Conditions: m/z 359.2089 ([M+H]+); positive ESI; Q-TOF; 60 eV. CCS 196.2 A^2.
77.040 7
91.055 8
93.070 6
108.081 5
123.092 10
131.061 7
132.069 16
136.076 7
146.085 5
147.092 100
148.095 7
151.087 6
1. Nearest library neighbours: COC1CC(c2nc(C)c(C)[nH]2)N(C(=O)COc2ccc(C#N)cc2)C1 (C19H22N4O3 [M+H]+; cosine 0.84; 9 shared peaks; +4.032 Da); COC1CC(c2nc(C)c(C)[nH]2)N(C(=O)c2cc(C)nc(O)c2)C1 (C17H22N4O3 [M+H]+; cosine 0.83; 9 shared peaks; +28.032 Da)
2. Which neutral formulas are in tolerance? C11H28ClFN8O2 (+2.4 ppm), C19H26N4O3 (+3.2 ppm), C11H31ClN8OS (-3.9 ppm), C18H31ClF4 (-9.5 ppm), C12H31N4O6P (+9.8 ppm); 44 CHNOPSFCl formulas within 10 ppm
3. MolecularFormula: C19H26N4O3
4. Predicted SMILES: C1(c2nc(C)c(C)[nH]2)CC(OC)CN1C(=O)c1cc(O)nc(C(C)C)c1
5. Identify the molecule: 4-[(2S,4R)-2-(4,5-dimethyl-1H-imidazol-2-yl)-4-methoxypyrrolidine-1-carbonyl]-6-(propan-2-yl)pyridin-2-ol
